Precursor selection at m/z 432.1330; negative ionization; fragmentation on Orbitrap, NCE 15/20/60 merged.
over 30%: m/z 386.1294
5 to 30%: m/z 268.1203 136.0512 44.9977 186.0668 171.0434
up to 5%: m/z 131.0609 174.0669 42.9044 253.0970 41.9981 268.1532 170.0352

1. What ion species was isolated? [M+HCOO]-
2. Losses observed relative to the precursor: CH2O2 (formic acid from the adduct) to 386.1294
3. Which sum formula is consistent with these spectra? C18H21N5O3S
4. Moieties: amide, benzene ring, imidazole, pyrazole
5. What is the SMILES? O=S1(=O)CCC(n2nc(C)c(NC(=O)c3ccc4c(c3)ncn4C)c2C)C1
